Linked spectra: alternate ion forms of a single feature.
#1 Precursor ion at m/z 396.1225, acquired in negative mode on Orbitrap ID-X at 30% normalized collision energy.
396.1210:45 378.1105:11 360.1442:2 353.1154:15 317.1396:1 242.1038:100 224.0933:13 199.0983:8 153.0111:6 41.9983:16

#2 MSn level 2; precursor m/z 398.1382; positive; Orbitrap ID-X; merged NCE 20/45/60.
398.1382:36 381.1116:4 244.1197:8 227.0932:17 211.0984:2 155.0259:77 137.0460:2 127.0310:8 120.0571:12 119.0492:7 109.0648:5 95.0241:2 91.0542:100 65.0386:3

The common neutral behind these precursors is 397.1298 from 396.1225 as [M-H]-, 397.1309 from 398.1382 as [M+H]+.
Q: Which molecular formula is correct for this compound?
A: C20H20ClN5O2
Q: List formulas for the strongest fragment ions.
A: from the [M-H]- precursor, 378.1105 C20H17ClN5O-, 353.1154 C19H18ClN4O-, 242.1038 C12H12N5O-, 224.0933 C12H10N5-, 41.9983 CNO-
Q: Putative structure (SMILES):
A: NC(=O)c1cnc(NCCc2ccc(O)c(Cl)c2)nc1NCc1ccccc1
